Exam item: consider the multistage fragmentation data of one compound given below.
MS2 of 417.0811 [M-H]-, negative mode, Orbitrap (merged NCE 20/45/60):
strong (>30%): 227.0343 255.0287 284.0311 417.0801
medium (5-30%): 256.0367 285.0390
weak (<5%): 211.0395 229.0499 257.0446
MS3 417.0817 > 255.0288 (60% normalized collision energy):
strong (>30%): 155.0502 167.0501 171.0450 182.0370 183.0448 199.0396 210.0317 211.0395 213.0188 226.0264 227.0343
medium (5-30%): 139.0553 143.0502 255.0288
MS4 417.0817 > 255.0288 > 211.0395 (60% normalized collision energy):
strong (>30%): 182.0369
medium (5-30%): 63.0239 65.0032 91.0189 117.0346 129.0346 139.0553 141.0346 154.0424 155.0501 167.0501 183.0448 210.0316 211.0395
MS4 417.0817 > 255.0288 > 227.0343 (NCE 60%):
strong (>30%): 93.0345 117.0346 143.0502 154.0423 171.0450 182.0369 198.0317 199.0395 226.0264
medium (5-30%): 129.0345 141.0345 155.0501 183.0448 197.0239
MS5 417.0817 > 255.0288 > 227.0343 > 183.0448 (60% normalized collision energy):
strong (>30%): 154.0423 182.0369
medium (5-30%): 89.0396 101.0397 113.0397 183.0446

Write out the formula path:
C20H17O10- -(C6H10O5)-> C14H7O5- -(CO2)-> C13H7O3-
C20H17O10- -(C6H10O5)-> C14H7O5- -(CO)-> C13H7O4- -(CO2)-> C12H7O2-
- Molecular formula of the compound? C20H18O10
- Elucidated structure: O=c1c(OC2OCC(O)C(O)C2O)c(-c2ccc(O)cc2)oc2cc(O)cc(O)c12
